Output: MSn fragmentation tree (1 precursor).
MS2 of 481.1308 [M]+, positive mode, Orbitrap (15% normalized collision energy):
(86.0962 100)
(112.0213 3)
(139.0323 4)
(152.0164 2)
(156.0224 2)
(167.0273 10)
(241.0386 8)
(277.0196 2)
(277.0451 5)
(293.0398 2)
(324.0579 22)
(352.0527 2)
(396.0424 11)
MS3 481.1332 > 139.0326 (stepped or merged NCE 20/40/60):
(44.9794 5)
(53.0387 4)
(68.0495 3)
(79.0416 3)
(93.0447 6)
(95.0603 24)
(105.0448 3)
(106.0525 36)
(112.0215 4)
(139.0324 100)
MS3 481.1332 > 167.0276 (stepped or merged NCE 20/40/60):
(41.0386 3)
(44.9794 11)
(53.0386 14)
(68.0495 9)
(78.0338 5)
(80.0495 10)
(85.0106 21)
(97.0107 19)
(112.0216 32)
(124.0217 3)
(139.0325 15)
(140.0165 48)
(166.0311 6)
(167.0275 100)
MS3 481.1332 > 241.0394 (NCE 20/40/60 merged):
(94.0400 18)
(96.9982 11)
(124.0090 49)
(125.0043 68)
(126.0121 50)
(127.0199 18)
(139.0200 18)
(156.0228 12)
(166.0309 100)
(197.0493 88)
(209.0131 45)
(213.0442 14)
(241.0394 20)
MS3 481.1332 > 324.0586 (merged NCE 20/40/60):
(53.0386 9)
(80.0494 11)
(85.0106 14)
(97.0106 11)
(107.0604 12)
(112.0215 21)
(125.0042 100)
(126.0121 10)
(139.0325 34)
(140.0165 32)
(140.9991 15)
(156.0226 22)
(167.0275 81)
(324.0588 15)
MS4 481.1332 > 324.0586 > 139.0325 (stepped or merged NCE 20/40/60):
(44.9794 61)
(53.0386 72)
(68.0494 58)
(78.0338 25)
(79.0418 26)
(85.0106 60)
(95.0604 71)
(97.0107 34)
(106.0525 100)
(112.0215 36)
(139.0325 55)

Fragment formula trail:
C19H25N6O5S2+ -(C13H18N4O5S)-> C6H7N2S+
C19H25N6O5S2+ -(C12H18N4O4S)-> C7H7N2OS+
C19H25N6O5S2+ -(C7H11NO3)-> C12H14N5O2S2+ -(C6H7N3O2S)-> C6H7N2S+
- Formula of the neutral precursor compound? C19H25N6O5S2+
- Into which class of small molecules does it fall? Organoheterocyclic compounds > Lactams > Beta lactams
- SMILES: OC(=O)C1=C(C[N+]2(C)CCCC2)CSC2C(NC(=O)C(=NOC)c3csc(N)n3)C(=O)N12
- Proposed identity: cefepime
